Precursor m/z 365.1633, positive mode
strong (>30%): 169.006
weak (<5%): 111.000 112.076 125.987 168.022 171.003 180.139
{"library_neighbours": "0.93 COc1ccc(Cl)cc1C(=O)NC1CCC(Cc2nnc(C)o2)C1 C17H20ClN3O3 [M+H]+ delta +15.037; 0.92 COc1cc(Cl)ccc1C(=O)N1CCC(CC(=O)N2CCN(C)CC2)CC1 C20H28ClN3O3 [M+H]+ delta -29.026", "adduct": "[M+H]+", "formula": "C19H25ClN2O3", "fragments": "180.139 C11H18NO+; 169.006 C8H6ClO2+", "groups": "amide, methoxy, benzene ring, piperidine, aryl chloride", "smiles": "COc1cc(Cl)ccc1C(=O)NC1CCC(C(=O)N2CCCCC2)C1", "instrument": "Bruker timsTOF Pro 2", "collision_energy": "40 eV", "ccs": "191.3"}
